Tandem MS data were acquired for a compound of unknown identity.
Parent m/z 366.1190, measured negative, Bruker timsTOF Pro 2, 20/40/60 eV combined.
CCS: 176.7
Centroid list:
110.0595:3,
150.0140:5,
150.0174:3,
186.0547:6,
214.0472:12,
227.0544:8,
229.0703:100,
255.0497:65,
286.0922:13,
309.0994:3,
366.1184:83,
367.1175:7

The [M-H]- assignment implies a neutral mass of 366.1190 + 1.0073 = 367.1263 Da.
90 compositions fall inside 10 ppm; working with C16H16F3N5O2 (+1.8 ppm; RDBE 10).
The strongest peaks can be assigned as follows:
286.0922 C11H11F3N5O-, loss of C5H4O
255.0497 C10H6F3N4O-, loss of C6H9NO
229.0703 C9H8F3N4-, loss of C7H7NO2
227.0544 C9H6F3N4-, loss of C7H9NO2
Confirmed: Cc1nc2nc(C(F)(F)F)nn2c(C)c1CC(=O)N(C)Cc1ccco1 (C16H16F3N5O2).
